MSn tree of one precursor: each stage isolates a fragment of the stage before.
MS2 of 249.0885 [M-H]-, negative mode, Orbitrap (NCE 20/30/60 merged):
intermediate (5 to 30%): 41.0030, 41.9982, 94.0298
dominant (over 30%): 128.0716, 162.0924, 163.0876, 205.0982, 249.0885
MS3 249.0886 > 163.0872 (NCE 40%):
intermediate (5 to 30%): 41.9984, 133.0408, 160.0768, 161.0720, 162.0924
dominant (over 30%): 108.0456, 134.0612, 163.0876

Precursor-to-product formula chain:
C12H13N2O4- -(C3H2O3)-> C9H11N2O-
{"formula": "C12H14N2O4", "smiles": "O=C(O)C1CCCCN1C(=O)c1ccc(=O)[nH]c1"}
